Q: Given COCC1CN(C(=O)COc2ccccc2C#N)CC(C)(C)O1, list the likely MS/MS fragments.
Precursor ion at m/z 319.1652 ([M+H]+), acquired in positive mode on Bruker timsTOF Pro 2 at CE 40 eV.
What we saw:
84.0814  35% <C5H10N+>
96.0810  14% <C6H10N+>
102.0346  18% <C7H4N+>
104.0499  24% <C7H6N+>
108.0818  20% <C7H10N+>
110.0605  20% <C6H8NO+>
110.0966  17% <C7H12N+>
114.0917  17% <C6H12NO+>
128.1075  18% <C7H14NO+>
132.0449  100% <C8H6NO+>
138.0921  20% <C8H12NO+>
144.1024  15% <C7H14NO2+>
154.0873  78% <C8H12NO2+>
168.1023  20% <C9H14NO2+>
170.1174  17% <C9H16NO2+>
186.1127  19% <C9H16NO3+>
CCS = 174.1
